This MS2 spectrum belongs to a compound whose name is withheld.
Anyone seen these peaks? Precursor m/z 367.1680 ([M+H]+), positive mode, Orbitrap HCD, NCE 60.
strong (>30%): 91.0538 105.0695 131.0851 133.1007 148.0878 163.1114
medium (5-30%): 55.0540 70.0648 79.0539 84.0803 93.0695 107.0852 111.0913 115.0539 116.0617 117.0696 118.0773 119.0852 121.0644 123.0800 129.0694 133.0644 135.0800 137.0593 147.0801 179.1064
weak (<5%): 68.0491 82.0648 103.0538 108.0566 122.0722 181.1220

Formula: C18H26N2O4S
Smiles: CC(C)c1cc(S(=O)(=O)N2CCN(C3CC3)C(=O)C2)c(C)cc1OC
